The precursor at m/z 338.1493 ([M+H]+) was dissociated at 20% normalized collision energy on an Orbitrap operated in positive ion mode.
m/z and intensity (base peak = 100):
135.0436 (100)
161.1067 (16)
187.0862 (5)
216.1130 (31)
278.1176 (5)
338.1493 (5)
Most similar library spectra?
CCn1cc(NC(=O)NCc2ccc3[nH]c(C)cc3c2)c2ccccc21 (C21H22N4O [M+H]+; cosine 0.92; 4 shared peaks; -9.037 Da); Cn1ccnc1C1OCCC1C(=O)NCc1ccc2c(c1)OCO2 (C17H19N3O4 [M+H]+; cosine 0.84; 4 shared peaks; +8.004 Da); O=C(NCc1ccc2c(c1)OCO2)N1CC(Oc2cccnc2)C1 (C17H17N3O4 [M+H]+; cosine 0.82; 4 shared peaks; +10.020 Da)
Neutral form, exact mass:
337.1426
MolecularFormula:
C19H19N3O3
Substructure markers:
135.0436 = methylenedioxybenzyl or methoxybenzoyl
Notes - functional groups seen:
urea, benzene ring, indole
Compound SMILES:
CCn1cc(NC(=O)NCc2ccc3c(c2)OCO3)c2ccccc21
